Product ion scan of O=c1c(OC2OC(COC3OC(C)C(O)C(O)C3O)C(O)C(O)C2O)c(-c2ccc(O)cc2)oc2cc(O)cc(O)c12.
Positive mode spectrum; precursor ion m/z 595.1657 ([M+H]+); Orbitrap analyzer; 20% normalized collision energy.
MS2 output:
(287.0554,100) "C15H11O6+"|(85.0281,13) "C4H5O2+"|(129.0542,10) "C6H9O3+"|(71.0487,6) "C4H7O+"
